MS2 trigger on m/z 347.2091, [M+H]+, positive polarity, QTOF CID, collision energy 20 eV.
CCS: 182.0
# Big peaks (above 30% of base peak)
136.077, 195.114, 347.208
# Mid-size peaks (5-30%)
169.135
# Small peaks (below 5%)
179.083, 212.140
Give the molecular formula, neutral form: C18H26N4O3. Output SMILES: C1CCN(C2CCN(C(=O)NC(C)c3ccncc3OC)CC2)C1=O.
